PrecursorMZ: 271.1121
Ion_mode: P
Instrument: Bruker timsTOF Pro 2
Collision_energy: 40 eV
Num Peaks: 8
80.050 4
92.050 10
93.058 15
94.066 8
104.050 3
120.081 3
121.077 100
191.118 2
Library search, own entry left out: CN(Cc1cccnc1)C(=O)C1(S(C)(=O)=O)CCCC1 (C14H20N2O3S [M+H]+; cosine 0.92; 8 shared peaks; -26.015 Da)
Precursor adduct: [M+H]+
If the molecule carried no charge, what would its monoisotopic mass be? 270.1038
Which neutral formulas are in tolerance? C20H14O (+1.3 ppm), C10H12F2N6O (+2.8 ppm), C12H18N2O3S (+3.7 ppm), C11H20ClFO4 (+5.2 ppm), C9H22N2O3S2 (-8.7 ppm); 27 CHNOPSFCl formulas within 10 ppm
Which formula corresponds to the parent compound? C12H18N2O3S
Substructures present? amide, sulfone, pyridine
Identify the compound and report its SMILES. C(C)(C)(C(=O)N(C)Cc1cccnc1)S(C)(=O)=O
Compound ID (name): 2-methanesulfonyl-N,2-dimethyl-N-[(pyridin-3-yl)methyl]propanamide
